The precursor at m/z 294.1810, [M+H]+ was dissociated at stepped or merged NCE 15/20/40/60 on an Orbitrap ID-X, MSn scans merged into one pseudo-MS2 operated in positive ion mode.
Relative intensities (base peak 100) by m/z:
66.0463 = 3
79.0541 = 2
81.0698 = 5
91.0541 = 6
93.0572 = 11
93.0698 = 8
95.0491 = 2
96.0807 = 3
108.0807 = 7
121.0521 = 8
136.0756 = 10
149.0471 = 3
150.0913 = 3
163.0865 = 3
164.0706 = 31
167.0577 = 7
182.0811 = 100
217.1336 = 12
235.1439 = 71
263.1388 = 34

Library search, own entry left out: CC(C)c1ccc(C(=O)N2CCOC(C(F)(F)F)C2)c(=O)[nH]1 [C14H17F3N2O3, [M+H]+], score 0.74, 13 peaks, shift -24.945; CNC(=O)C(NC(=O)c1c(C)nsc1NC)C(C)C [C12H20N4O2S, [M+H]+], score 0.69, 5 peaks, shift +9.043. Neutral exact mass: 293.1739. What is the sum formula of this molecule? C15H23N3O3. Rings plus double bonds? 6. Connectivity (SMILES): O=C(NC(C(=O)NC)C(C)C)c1ccc(C(C)C)[nH]c1=O.
